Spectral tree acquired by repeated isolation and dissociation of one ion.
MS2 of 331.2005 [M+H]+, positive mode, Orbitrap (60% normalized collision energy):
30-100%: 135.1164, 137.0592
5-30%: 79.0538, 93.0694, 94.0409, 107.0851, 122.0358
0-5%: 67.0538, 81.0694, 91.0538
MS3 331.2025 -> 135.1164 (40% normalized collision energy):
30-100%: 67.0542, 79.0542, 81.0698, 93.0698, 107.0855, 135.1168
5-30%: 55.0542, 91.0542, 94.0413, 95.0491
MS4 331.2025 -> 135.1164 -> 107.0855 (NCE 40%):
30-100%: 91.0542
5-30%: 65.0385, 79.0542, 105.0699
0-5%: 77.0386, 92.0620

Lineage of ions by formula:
C19H27N2O3+ -(C9H12N2O3)-> C10H15+ -(C2H4)-> C8H11+
Q: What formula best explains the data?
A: C19H26N2O3
Q: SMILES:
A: C12CC3CC(C1)CC(NC(=O)NCc1ccc(OC)c(O)c1)(C2)C3
